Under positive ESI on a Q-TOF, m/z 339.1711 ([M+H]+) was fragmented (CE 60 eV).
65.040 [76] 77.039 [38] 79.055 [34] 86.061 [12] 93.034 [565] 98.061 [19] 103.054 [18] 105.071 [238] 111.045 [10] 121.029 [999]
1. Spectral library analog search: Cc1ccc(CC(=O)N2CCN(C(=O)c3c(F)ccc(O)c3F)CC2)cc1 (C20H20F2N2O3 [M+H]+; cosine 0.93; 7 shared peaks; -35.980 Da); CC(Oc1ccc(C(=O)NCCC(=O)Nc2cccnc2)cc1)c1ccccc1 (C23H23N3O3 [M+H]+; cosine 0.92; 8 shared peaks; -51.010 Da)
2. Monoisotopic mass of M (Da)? 338.1630
3. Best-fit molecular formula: C20H22N2O3
4. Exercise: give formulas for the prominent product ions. 121.029 C7H5O2+; 105.071 C8H9+; 93.034 C6H5O+; 79.055 C6H7+; 77.039 C6H5+; 65.040 C5H5+
5. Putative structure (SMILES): CC(Oc1ccc(C(=O)N2CCC(C(N)=O)C2)cc1)c1ccccc1
